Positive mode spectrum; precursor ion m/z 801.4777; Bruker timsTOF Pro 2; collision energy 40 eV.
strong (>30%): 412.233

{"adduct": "[2M+Na]+", "formula": "C20H31N5O3", "fragments": "412.233 C20H31N5NaO3+"}
